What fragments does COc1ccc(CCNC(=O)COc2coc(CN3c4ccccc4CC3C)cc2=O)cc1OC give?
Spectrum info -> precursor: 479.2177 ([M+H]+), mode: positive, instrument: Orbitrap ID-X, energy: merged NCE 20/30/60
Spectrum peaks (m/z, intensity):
-----
298.1072 = 100.0 (C17H16NO4+)
270.1123 = 14.0 (C16H16NO3+)
212.1074 = 4.2 (C14H14NO+)
170.0967 = 11.6 (C12H12N+)
167.0339 = 4.2 (C8H7O4+)
157.0888 = 6.3 (C11H11N+)
146.0966 = 23.8 (C10H12N+)
139.0391 = 7.4 (C7H7O3+)
138.0313 = 4.2 (C7H6O3+)
132.0809 = 5.7 (C9H10N+)
118.0652 = 4.7 (C8H8N+)
111.0441 = 13.7 (C6H7O2+)
109.0285 = 7.7 (C6H5O2+)
83.0491 = 5.5 (C5H7O+)
81.0335 = 4.5 (C5H5O+)
55.0543 = 4.1 (C4H7+)
-----
